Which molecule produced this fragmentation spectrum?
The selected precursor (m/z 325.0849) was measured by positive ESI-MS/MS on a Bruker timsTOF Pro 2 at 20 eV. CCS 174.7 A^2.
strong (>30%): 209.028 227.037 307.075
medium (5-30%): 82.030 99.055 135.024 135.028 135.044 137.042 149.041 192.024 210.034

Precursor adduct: [M+H]+. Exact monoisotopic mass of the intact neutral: 324.0780. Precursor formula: C14H17N2O5S+. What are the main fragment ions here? 307.075 C14H15N2O4S+, 227.037 C10H11O4S+, 209.028 C10H9O3S+, 192.024 C10H8O2S+, 149.041 C9H9S+, 137.042 C8H9S+, 99.055 C4H7N2O+, 82.030 C4H4NO+. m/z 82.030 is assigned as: C4H4NO+. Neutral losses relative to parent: H2O (water) to 307.075. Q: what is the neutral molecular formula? C14H16N2O5S. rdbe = 8. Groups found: carboxylic acid, aniline nitrogen, sulfonamide, benzene ring. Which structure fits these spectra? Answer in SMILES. O=S(=O)(Nc1cnoc1C)c1cc(C(=O)O)ccc1C(C)C.
